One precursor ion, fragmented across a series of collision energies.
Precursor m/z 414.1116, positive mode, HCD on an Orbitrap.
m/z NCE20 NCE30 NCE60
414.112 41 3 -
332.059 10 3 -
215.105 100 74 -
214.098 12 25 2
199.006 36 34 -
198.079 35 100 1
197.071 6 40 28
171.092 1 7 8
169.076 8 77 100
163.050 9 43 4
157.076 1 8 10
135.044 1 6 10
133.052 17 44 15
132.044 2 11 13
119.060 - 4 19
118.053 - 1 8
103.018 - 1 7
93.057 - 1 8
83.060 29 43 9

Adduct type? [M+H]+. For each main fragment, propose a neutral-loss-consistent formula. 214.098 C12H12N3O+, 199.006 C8H7O4S+, 197.071 C12H9N2O+, 169.076 C11H9N2+, 135.044 C8H7O2+, 83.060 C4H7N2+. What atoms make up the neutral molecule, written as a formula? C20H19N3O5S. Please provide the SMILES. COC(=O)c1ccc(S(=O)(=O)Nc2ccccc2Cc2nc(C3CC3)no2)cc1.
